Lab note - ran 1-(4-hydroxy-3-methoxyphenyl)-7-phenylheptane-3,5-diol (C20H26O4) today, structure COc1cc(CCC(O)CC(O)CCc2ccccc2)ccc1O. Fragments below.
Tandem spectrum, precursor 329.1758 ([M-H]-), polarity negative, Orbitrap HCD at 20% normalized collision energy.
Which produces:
109.0294 2
179.0715 2
299.1634 69
311.1629 2
314.1499 6
329.1736 100
